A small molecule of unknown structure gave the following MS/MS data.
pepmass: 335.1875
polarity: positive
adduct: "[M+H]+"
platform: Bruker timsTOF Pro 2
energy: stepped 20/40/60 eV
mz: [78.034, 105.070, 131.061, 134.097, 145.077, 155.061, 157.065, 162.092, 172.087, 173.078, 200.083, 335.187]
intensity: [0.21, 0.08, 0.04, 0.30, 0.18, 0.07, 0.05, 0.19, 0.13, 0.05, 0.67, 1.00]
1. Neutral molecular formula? C20H22N4O
2. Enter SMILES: n1(-c2ccccn2)ncc(C(=O)N(C)c2ccc(C)cc2C)c1CC
